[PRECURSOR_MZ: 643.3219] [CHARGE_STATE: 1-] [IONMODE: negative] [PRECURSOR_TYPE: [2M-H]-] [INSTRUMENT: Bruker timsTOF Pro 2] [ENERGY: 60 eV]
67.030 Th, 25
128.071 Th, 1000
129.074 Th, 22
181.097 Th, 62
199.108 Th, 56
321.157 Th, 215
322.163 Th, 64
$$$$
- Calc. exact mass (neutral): 322.1641
- Candidate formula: C15H22N4O4
- Interpreted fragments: 321.157 C15H21N4O4-; 199.108 C9H15N2O3-; 128.071 C6H10NO2-
- IHD? 7
- Identify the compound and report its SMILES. CC(C(=O)N(C)CC(=O)N1CCC(C(=O)O)CC1)n1cccn1
- Identified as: 1-{2-[N-methyl-2-(1H-pyrazol-1-yl)propanamido]acetyl}piperidine-4-carboxylic acid
